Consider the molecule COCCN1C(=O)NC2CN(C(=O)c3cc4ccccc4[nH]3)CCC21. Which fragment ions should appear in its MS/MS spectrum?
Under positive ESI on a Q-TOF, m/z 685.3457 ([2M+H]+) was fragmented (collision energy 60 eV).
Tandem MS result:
strong (>30%): 144.0449 [C9H6NO+] 200.1404 [C9H18N3O2+] 311.1511 [C17H19N4O2+]
medium (5-30%): 114.0921 [C6H12NO+] 168.1133 [C8H14N3O+] 194.0929 [C9H12N3O2+] 226.1196 [C10H16N3O3+] 343.1771 [C18H23N4O3+]
weak (<5%): 82.0657 [C5H8N+] 123.0558 [C6H7N2O+] 125.0712 [C6H9N2O+] 196.1078 [C9H14N3O2+]
Collision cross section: 253.6
